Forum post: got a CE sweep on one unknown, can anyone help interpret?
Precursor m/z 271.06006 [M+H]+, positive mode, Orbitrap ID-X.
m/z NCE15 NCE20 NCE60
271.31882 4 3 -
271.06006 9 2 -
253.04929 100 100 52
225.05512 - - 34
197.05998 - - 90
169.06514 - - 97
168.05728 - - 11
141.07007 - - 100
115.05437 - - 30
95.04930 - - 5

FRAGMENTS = 253.04929 C15H9O4+, 225.05512 C14H9O3+, 197.05998 C13H9O2+
FORMULA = C15H10O5
CLASS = Organoheterocyclic compounds > Benzoxepines
SMILES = Cc1cc(O)c2c(=O)c3c(O)cccc3c(=O)oc2c1
NAME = Alternaphenol B
